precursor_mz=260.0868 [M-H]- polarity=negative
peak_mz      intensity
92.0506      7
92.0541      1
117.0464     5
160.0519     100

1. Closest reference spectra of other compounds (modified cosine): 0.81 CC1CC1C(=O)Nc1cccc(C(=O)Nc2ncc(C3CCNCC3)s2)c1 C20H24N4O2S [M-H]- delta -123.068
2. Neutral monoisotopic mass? 261.0936
3. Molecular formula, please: C13H15N3OS
4. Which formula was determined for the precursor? C13H14N3OS-
5. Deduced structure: CCc1nc(NC(=O)c2ccc(C)nc2)sc1C
6. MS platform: Bruker timsTOF Pro 2
7. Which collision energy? 40 eV
8. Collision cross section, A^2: 165.2
